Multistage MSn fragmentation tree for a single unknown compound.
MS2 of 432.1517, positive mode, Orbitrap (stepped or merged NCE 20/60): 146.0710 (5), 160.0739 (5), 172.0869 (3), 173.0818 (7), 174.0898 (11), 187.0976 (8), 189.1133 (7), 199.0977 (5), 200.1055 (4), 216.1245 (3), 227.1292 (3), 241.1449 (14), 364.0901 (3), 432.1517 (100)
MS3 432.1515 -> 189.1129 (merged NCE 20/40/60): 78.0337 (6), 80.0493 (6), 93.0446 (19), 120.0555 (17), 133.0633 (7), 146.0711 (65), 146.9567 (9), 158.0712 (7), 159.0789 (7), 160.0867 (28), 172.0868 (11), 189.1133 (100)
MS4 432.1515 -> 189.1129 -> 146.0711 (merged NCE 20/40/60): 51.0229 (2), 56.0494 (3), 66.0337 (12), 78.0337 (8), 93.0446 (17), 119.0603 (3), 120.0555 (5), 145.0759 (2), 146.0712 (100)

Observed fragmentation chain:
C20H26N5O2S2+ -(C10H13NO2S2)-> C10H13N4+ -(C2H5N)-> C8H8N3+
Q: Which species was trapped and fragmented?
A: [M+H]+
Q: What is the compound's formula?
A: C20H25N5O2S2
Q: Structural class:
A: Organoheterocyclic compounds / Pyridines and derivatives
Q: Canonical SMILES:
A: O=S(=O)(c1cccs1)N1CCCC2(C1)Nc1cccnc1N=C2NC1CCCC1
Q: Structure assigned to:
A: (Chimeric precursor selection)
